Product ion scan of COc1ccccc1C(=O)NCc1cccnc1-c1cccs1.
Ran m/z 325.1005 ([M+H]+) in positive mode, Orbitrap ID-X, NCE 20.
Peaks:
**Large, > 30 %** 325.1004
**Medium, 5–30 %** 135.0440 174.0372
